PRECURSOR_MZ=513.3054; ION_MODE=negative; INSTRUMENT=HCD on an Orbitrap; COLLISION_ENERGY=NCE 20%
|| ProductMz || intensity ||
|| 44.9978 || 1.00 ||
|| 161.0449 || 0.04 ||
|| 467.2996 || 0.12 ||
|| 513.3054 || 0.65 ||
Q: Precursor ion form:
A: [M+HCOO]-
Q: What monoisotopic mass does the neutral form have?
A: 468.3087
Q: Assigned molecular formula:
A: C26H44O7
Q: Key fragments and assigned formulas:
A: 467.2996 C26H43O7-; 161.0449 C6H9O5-; 44.9978 CHO2-
Q: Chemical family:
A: Terpene glycosides
Q: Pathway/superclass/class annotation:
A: Terpenoids / Diterpenoids / Kaurane and Phyllocladane diterpenoids
Q: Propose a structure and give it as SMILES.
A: CC1(O)CC23CCC4C(C)(C)C(OC5OC(CO)C(O)C(O)C5O)CCC4(C)C2CCC1C3
Q: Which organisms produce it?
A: Smallanthus macvaughii
